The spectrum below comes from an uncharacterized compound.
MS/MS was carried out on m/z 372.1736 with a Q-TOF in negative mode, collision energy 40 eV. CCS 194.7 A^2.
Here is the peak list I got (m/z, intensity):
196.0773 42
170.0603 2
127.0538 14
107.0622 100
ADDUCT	[M-H]-
NEUTRAL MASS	373.1790
PRECURSOR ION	C23H22N3O2-
FORMULA	C23H23N3O2
RDBE	14
SMILES	c1ccc2ccc(C(=O)N3CCCC(C(=O)Nc4ccc(C)cn4)C3)cc2c1
NAME	N-(5-methylpyridin-2-yl)-1-(naphthalene-2-carbonyl)piperidine-3-carboxamide
